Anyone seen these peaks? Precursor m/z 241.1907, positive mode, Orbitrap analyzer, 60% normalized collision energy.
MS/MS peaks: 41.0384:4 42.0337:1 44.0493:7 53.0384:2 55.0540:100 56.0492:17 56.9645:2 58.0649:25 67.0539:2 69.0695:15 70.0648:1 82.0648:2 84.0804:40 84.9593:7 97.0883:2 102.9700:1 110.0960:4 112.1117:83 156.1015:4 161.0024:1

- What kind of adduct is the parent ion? [M+H]+
- Neutral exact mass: 240.1838
- Write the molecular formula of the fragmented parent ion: C13H25N2O2+
- Assign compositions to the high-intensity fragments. 156.1015 C8H14NO2+, 112.1117 C7H14N+, 84.0804 C5H10N+, 69.0695 C5H9+, 58.0649 C3H8N+, 56.0492 C3H6N+, 55.0540 C4H7+, 44.0493 C2H6N+
- Give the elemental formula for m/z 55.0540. C4H7+
- Fragment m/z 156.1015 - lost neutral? C5H11N
- Motif-indicating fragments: 84.0804 = tetrahydropyridinium (piperidine type)
- Which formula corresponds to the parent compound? C13H24N2O2
- double_bond_equivalents: 3
- Functional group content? carboxylic acid; tertiary amine; piperidine
- Deduced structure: CCN1CCC(N2CCC(C(=O)O)CC2)CC1
